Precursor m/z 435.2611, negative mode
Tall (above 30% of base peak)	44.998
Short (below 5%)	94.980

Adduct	[M+HCOO]-
Candidate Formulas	C21H34N4O3 (-0.5 ppm), C15H35N8O2P (+2.1 ppm), C18H35FN4O4 (-3.4 ppm); 13 CHNOPSFCl formulas within 5 ppm
Formula	C21H34N4O3
Smiles	COc1ccccc1N1CCC(NC(=O)NCCN2CCOC(C)(C)C2)CC1
Instrument	Orbitrap ID-X
Collision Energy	20% (normalized)
